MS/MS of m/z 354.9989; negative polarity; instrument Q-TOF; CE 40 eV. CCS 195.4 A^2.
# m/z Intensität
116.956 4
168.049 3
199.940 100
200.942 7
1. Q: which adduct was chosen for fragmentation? [M-H]-
2. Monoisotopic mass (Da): 356.0056
3. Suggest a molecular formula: C14H13ClN2O3S2
4. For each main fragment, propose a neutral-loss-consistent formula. 199.940 C7H3ClNS2-, 116.956 C4H2ClS-
5. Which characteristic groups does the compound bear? carboxylic acid; amide; pyrrolidine; thiophene; thiazole; aryl chloride
6. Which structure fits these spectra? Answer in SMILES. CC1(C(=O)O)CCN(C(=O)c2csc(-c3ccc(Cl)s3)n2)C1
